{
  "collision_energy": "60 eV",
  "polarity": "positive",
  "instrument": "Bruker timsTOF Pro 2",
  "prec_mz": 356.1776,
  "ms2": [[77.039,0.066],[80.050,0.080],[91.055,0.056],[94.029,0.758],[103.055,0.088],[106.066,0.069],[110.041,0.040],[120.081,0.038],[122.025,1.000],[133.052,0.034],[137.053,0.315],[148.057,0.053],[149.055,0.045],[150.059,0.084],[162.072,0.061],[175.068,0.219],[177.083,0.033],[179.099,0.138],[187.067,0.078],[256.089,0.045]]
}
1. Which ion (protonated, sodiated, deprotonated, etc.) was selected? [M+H]+
2. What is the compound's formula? C20H22FN3O2
3. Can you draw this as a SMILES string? O=C(Nc1c(F)cccc1N1CCCC1)c1ccnc(OC2CCC2)c1
